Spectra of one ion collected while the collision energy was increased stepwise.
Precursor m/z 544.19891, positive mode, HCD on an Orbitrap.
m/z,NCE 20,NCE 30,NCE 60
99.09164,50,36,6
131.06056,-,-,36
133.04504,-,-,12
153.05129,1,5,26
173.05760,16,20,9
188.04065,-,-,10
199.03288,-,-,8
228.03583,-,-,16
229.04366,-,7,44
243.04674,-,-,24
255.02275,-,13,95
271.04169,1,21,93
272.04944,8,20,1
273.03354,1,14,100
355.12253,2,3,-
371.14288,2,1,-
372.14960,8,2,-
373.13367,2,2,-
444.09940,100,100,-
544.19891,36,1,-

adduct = [M+H]+
fragments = 444.09940 C22H17F3N3O2S+, 255.02275 C13H7N2O2S+, 173.05760 C9H8F3+, 153.05129 C9H7F2+, 133.04504 C9H6F+, 131.06056 C8H7N2+, 99.09164 C5H11N2+
formula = C27H28F3N5O2S
class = Trifluoromethylbenzenes
smiles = CC(Oc1cc(-n2cnc3ccc(CN4CCN(C)CC4)cc32)sc1C(N)=O)c1ccccc1C(F)(F)F
